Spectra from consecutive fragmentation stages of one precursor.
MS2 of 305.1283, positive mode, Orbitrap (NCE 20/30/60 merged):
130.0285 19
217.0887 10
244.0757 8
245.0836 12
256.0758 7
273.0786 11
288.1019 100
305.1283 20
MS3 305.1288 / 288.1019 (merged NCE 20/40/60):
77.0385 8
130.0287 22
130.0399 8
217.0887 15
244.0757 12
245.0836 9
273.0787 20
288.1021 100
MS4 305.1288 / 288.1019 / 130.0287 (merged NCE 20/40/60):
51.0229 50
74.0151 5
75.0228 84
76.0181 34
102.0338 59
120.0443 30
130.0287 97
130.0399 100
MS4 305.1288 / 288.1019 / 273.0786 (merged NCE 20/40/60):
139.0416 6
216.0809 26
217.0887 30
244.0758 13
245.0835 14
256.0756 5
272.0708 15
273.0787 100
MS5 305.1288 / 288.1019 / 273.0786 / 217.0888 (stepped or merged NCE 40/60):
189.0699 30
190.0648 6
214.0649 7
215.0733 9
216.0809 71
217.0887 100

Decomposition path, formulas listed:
C19H17N2O2+, minus H3N gives C19H14NO2+, minus C11H10O gives C8H4NO+
C19H17N2O2+, minus H3N gives C19H14NO2+, minus CH3 gives C18H11NO2+, minus C2O2 gives C16H11N+
Question: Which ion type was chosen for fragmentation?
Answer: [M+H]+
Question: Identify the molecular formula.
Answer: C19H16N2O2
Question: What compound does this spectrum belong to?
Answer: 2-{[(4-methoxy-1-naphthyl)methylene]amino}benzamide
Question: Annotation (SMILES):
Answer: COc1ccc(C=Nc2ccccc2C(N)=O)c2ccccc12
